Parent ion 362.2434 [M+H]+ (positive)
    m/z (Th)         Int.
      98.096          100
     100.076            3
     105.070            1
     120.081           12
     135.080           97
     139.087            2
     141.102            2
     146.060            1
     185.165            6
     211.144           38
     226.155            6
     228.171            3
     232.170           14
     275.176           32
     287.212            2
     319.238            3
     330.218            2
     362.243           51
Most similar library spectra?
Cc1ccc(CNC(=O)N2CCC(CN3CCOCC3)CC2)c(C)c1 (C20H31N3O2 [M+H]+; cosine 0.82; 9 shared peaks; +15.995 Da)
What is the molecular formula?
C20H31N3O3
Fragment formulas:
211.144 C11H19N2O2+, 135.080 C9H11O+, 98.096 C6H12N+
Any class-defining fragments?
100.076 = methylene-morpholinium
Rings/DBs:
7
Predicted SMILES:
COCc1ccc(CNC(=O)N2CCC(CN3CCOCC3)CC2)cc1
Which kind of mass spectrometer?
Orbitrap ID-X
Energy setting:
NCE 20%
